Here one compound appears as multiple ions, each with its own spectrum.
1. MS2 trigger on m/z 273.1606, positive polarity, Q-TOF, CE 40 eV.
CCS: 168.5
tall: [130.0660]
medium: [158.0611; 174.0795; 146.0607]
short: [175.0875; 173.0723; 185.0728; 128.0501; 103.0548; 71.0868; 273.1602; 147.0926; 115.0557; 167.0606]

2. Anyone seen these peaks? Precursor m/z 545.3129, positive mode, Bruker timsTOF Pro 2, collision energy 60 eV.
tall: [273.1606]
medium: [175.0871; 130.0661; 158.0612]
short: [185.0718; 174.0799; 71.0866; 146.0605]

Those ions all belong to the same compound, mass 272.1533 from 273.1606 as [M+H]+, 272.1528 from 545.3129 as [2M+H]+.
formula: C16H20N2O2
fragments: from the [M+H]+ precursor, 175.0875 C10H11N2O+; 174.0795 C10H10N2O+; 158.0611 C10H8NO+; 146.0607 C9H8NO+; 130.0660 C9H8N+
smiles: CCC(C)(C)C(=O)NCc1cc(=O)[nH]c2ccccc12
